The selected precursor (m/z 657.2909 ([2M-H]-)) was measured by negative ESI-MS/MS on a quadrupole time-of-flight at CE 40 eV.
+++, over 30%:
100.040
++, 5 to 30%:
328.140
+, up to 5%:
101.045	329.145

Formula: C16H19N5O3
Fragments: 328.140 C16H18N5O3-; 100.040 C4H6NO2-
Smiles: N(Cc1ccc(-n2nc(C)cc2C)nc1)C(=O)N1CC(C(=O)O)C1
Name: 1-({[6-(3,5-dimethyl-1H-pyrazol-1-yl)pyridin-3-yl]methyl}carbamoyl)azetidine-3-carboxylic acid
